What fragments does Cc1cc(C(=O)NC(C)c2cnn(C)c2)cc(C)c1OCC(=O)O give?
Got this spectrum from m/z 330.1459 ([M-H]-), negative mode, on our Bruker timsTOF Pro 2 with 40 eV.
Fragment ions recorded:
Intense (> 30 %): 272.1403 121.0651
Moderate (5–30 %): 163.0627 164.0733
Faint (≤ 5 %): 120.0573
